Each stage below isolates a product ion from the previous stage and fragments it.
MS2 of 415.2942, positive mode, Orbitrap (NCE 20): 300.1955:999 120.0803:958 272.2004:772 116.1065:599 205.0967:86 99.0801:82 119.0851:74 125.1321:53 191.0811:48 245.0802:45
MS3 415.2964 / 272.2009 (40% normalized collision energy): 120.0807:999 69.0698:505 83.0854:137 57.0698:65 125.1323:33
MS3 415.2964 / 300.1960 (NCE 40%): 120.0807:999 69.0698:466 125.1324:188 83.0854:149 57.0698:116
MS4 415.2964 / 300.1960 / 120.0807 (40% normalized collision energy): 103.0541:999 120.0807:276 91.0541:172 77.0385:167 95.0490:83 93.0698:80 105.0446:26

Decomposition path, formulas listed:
C25H39N2O3+, minus C7H13NO2 gives C18H26NO+
C25H39N2O3+, minus C6H13NO gives C19H26NO2+, minus C11H16O2 gives C8H10N+
Q: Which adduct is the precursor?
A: [M+H]+
Q: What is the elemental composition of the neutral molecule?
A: C25H38N2O3
Q: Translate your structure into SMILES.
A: CC(C)C1CCC(C(=O)NC(Cc2ccccc2)C(=O)NCC2CCOCC2)CC1
Q: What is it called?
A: trans-N-[(2R)-1-(oxan-4-ylmethylamino)-1-oxo-3-phenylpropan-2-yl]-4-propan-2-ylcyclohexane-1-carboxamide
